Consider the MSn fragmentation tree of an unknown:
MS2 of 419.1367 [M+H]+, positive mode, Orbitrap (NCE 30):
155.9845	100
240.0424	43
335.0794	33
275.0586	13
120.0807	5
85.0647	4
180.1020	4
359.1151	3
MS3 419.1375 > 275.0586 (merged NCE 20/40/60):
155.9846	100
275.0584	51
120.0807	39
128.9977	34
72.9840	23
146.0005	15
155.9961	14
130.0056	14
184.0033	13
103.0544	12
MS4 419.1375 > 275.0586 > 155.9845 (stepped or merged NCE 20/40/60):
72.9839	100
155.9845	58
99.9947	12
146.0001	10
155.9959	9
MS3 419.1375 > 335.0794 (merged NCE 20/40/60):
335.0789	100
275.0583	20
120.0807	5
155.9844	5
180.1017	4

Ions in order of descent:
C21H24ClN2O5+ -(C7H12O3)-> C14H12ClN2O2+ -(C8H9N)-> C6H3ClNO2+
C21H24ClN2O5+ -(C5H8O)-> C16H16ClN2O4+
Question: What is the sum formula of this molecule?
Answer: C21H23ClN2O5
Question: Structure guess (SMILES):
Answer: COC(=O)C(Cc1ccccc1)NC(=O)c1cnc(OC2CCOCC2)c(Cl)c1
